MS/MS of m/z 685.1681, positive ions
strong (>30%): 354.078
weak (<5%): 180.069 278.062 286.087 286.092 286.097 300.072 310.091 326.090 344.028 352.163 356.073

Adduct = [2M+Na]+
Formula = C14H18FNO5S
Rdbe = 6
Smiles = C1CN(S(=O)(=O)c2cccc(C)c2F)C(COC)(C(=O)O)C1
Name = 1-(2-fluoro-3-methylbenzenesulfonyl)-2-(methoxymethyl)pyrrolidine-2-carboxylic acid
Instrument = Bruker timsTOF Pro 2
Collision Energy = 40 eV
Ccs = 246.4
